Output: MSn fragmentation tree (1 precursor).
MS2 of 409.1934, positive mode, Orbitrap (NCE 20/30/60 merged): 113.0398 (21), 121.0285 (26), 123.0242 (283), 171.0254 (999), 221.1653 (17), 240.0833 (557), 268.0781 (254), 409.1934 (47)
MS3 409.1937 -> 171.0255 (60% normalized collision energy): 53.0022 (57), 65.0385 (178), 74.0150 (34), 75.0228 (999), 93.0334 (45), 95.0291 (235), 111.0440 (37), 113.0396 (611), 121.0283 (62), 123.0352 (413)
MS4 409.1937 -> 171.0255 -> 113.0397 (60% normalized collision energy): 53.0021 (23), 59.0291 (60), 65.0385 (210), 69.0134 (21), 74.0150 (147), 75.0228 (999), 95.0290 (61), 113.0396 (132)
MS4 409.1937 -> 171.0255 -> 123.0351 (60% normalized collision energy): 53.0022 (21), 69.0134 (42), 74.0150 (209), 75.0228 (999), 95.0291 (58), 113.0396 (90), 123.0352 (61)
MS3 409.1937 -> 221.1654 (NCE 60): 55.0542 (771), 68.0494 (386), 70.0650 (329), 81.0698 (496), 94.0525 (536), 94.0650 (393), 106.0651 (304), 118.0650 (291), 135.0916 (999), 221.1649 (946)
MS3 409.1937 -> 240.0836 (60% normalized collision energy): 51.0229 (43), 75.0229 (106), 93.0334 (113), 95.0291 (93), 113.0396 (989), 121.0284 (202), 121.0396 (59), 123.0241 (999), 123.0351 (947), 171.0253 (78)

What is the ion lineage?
C21H27F2N2O4+ -(C13H22N2O2)-> C8H5F2O2+
C21H27F2N2O4+ -(C8H6F2O3)-> C13H21N2O+
C21H27F2N2O4+ -(C9H15NO2)-> C12H12F2NO2+
1. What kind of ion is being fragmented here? [M+H]+
2. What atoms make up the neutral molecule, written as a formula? C21H26F2N2O4
3. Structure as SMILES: O=C(C1CCCN1C(=O)c1ccccc1OC(F)F)N1CC(C2CCOCC2)C1
